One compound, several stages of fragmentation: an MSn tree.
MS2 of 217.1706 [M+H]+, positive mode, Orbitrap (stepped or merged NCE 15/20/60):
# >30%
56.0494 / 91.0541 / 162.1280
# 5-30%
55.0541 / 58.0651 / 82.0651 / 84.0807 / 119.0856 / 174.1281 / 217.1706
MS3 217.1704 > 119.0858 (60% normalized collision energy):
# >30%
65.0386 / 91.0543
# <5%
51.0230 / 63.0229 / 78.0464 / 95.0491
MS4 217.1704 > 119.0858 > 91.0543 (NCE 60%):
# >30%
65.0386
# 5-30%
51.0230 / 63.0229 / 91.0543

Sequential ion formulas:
C14H21N2+ -(C5H10N2)-> C9H11+ -(C2H4)-> C7H7+
Which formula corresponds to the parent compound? C14H20N2. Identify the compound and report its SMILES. c1ccc(C2CC2NC2CCNCC2)cc1. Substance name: GSK-LSD1.
